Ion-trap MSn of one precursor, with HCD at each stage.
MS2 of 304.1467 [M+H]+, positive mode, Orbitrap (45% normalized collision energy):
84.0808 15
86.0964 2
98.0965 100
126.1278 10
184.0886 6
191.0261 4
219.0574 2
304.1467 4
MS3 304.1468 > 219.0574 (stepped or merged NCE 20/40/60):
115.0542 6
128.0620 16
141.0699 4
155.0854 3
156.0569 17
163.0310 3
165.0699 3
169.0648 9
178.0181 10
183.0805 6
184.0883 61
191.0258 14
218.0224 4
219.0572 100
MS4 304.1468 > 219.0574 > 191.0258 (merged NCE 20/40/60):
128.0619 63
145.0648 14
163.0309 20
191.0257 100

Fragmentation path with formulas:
C18H23ClNO+ -(C5H11N)-> C13H12ClO+ -(C2H4)-> C11H8ClO+
FORMULA: C18H22ClNO
NAME: 4-chloro-1-naphthyl 3-(1-piperidinyl)propyl ether
SMILES: Clc1ccc(OCCCN2CCCCC2)c2ccccc12
